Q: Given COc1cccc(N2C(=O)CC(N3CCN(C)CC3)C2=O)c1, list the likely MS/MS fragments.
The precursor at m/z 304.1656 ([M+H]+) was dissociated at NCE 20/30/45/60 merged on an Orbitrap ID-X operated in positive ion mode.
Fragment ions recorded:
INTENSE (above 30% of base peak): m/z 304.1655 [C16H22N3O3+]	165.0546
MODERATE (5-30%): m/z 262.1189 [C13H16N3O3+]	204.0657 [C11H10NO3+]	150.0548 [C8H8NO2+]	127.1227 [C7H15N2+]	101.1069 [C5H13N2+]	58.0649 [C3H8N+]
